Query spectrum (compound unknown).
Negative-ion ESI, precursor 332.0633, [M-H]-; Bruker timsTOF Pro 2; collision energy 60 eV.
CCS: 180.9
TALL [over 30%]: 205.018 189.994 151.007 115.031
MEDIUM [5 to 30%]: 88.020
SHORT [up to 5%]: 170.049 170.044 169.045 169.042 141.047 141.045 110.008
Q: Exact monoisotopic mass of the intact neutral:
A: 333.0703
Q: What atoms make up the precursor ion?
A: C16H15ClN3OS-
Q: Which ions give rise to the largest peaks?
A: 205.018 C10H6ClN2O-; 189.994 C9H3ClN2O-; 115.031 C7H3N2-
Q: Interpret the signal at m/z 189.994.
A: C9H3ClN2O-
Q: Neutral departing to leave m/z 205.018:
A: C6H9NS
Q: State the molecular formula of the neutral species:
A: C16H16ClN3OS
Q: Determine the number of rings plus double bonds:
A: 10
Q: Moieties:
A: amide, tertiary amine, nitrile, benzene ring, thiophene, aryl chloride
Q: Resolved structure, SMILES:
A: CC(C(=O)Nc1ccc(C#N)c(Cl)c1)N(C)Cc1cccs1
